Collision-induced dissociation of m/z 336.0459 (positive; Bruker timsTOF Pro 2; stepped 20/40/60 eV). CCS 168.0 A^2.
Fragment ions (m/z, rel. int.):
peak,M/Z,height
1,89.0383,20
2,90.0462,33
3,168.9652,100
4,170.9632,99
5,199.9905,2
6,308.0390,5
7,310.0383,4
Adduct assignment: [M+H]+. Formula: C13H14BrN5O. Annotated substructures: amide, benzene ring, aryl bromide. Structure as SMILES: n1cn(CC(=O)N(Cc2ccccc2Br)C2CC2)nn1. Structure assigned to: N-[(2-bromophenyl)methyl]-N-cyclopropyl-2-(1H-1,2,3,4-tetrazol-1-yl)acetamide.
